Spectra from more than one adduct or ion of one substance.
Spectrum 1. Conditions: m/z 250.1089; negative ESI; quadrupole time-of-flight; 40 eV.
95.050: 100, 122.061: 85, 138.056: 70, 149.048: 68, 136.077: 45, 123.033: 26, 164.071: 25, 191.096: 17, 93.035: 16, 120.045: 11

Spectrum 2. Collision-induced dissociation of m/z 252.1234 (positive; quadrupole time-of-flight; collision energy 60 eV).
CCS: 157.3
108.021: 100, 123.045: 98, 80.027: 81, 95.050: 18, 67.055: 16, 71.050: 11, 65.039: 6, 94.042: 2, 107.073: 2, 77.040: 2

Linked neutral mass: 251.1162 from 250.1089 as [M-H]-, 251.1161 from 252.1234 as [M+H]+
- Molecular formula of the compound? C13H17NO4
- Assign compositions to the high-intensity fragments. from the [M+H]+ precursor, 123.045 C7H7O2+, 108.021 C6H4O2+, 95.050 C6H7O+, 80.027 C5H4O+, 67.055 C5H7+
- Connectivity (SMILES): CCc1occc1C(=O)NC1CC(CC(=O)O)C1
